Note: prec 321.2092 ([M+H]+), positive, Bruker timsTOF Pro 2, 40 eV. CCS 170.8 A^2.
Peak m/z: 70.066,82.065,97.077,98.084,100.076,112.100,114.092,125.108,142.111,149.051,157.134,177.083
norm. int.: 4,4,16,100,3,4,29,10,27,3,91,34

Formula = C17H25FN4O
Smiles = CCn1c(CN2CCN(CCOC)CC2)nc2cc(F)ccc21
